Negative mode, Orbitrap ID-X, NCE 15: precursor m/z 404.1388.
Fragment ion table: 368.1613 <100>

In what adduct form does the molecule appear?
[M+Cl]-
Neutral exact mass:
369.1689
Possible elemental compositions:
C13H29ClN5O3P (-0.7 ppm), C20H23N3O4 (+1.5 ppm), C12H24F5N3O4 (+1.9 ppm); 31 CHNOPSFCl formulas within 5 ppm
Proposed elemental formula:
C20H23N3O4
Peak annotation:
368.1613 C20H22N3O4-
Which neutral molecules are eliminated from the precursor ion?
ClH (hydrogen chloride) to 368.1613
Name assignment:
N-[1-(4,5-dimethoxy-2-methylphenyl)ethyl]-3-methyl-2-oxo-2,3-dihydro-1H-1,3-benzodiazole-5-carboxamide
Give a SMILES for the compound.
COc1cc(C)c(C(C)NC(=O)c2ccc3[nH]c(=O)n(C)c3c2)cc1OC
